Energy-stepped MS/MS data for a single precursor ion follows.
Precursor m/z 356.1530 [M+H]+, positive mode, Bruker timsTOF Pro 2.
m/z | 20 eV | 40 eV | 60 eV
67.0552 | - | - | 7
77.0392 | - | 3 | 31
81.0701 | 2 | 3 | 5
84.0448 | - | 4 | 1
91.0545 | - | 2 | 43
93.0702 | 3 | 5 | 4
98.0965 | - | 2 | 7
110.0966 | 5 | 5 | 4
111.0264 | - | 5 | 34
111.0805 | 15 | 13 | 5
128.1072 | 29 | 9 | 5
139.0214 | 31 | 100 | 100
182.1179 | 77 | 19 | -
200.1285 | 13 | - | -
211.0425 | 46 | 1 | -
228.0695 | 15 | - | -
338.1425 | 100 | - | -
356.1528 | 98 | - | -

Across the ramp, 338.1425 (C17H24NO4S+) is the base peak at the low end and 139.0214 (C7H7OS+) at the high end.
{"fragments": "338.1425 C17H24NO4S+, 228.0695 C10H14NO3S+, 211.0425 C10H11O3S+, 200.1285 C10H18NO3+, 182.1179 C10H16NO2+, 139.0214 C7H7OS+, 128.1072 C7H14NO+, 111.0805 C7H11O+", "formula": "C17H25NO5S", "smiles": "Cc1ccc(S(=O)(=O)CCC(=O)NCC2(CO)CCOCC2)cc1"}
